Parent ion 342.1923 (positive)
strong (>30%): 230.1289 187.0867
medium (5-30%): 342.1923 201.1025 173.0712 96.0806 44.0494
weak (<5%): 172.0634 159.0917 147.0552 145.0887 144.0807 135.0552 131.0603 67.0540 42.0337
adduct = [M+H]+
formula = C18H23N5O2
precursor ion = C18H24N5O2+
fragments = 230.1289 C13H16N3O+; 187.0867 C11H11N2O+; 173.0712 C10H9N2O+
smiles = CC(C)c1noc(CN2CCC(n3c(=O)[nH]c4ccccc43)CC2)n1
instrument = Orbitrap ID-X
collision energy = NCE 20/30/60 merged
